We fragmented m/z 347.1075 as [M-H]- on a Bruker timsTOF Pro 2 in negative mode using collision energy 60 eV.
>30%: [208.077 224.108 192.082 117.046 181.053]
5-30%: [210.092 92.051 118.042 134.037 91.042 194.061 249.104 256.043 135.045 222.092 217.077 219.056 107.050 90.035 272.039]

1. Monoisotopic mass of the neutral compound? 348.1144
2. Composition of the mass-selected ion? C17H19N2O4S-
3. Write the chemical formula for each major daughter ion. 272.039 C14H10NO3S-, 256.043 C14H10NO2S-, 117.046 C7H5N2-, 107.050 C7H7O-, 92.051 C6H6N-, 91.042 C6H5N-, 90.035 C6H4N-
4. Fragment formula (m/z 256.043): C14H10NO2S-
5. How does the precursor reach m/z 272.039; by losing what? C3H9NO
6. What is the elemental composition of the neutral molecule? C17H20N2O4S
7. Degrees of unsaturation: 9
8. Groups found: amide; methoxy; aniline nitrogen; sulfonamide; benzene ring
9. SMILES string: S(=O)(=O)(Nc1ccccc1C(N)=O)c1cc(C(C)C)ccc1OC
